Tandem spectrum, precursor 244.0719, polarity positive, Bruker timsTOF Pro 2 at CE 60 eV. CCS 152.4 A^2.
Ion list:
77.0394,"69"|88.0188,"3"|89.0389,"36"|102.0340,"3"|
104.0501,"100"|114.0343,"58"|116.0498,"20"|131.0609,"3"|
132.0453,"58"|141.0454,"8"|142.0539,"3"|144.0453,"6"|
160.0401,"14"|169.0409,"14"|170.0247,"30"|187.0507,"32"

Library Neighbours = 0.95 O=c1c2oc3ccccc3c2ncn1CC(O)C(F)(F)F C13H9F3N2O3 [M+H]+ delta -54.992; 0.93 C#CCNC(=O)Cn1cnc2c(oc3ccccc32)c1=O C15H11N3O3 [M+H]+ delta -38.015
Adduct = [M+H]+
Formula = C12H9N3O3
Fragments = 187.0507 C10H7N2O2+, 170.0247 C10H4NO2+, 169.0409 C10H5N2O+, 141.0454 C9H5N2+, 77.0394 C6H5+
Diagnostic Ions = 77.0394 = phenyl
Smiles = NC(=O)Cn1cnc2c(oc3ccccc32)c1=O
